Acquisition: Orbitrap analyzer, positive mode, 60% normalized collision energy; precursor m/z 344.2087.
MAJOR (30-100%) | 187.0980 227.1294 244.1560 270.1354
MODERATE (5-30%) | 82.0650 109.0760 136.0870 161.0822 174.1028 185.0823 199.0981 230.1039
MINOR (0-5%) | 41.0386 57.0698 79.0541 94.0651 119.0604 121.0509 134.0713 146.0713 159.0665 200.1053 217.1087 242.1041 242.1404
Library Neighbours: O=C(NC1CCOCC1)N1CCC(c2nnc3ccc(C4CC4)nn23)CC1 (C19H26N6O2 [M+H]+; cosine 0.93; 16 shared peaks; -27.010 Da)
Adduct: [M+H]+
Neutral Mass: 343.2008
Formula: C18H25N5O2
Neutral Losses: C5H8O2 (a Boc group, as isobutene + CO2) to 244.1560
Smiles: CC(C)(C)OC(=O)N1CCC(c2nnc3ccc(C4CC4)nn23)CC1
